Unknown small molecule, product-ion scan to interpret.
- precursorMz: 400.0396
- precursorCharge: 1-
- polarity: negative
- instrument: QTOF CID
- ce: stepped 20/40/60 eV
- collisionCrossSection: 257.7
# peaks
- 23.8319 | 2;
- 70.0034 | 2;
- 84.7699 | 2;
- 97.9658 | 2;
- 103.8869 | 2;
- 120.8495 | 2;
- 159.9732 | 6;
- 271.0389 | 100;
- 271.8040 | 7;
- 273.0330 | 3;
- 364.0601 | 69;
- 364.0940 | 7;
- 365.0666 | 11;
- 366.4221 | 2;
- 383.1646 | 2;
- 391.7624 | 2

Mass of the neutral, [M+Cl]- basis: 400.0396 - 34.9694 = 365.0702 Da
130 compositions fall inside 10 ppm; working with C17H17Cl2N3O2 (+1.1 ppm; RDBE 10).
Candidate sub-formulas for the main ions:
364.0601 C17H16Cl2N3O2-, loss of hydrogen chloride (ClH)
271.0389 C12H13Cl2N2O-, loss of C5H4ClNO
159.9732 C6H4Cl2N-, loss of C11H13ClN2O2
Assigned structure O=C(Nc1ccc(Cl)cc1Cl)C1CCCCN1C(=O)c1cc[nH]c1; molecular formula C17H17Cl2N3O2.
